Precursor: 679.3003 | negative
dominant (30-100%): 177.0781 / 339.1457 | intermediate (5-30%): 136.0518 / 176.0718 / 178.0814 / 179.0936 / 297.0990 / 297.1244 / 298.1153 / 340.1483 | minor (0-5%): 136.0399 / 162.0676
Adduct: [2M-H]-
Neutral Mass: 340.1535
Formula: C18H20N4O3
Precursor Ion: C36H39N8O6-
Fragments: 339.1457 C18H19N4O3-; 297.0990 C15H13N4O3-; 179.0936 C8H11N4O-; 177.0781 C8H9N4O-; 176.0718 C10H10NO2-; 162.0676 C8H8N3O-; 136.0518 C6H6N3O-; 136.0399 C7H6NO2-
Smiles: C=CCOc1ccccc1C(=O)N1CCC(c2cc(O)nc(N)n2)C1
Name: 2-amino-6-{1-[2-(prop-2-en-1-yloxy)benzoyl]pyrrolidin-3-yl}pyrimidin-4-ol
Instrument: Bruker timsTOF Pro 2
Collision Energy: 60 eV
Ccs: 275.2
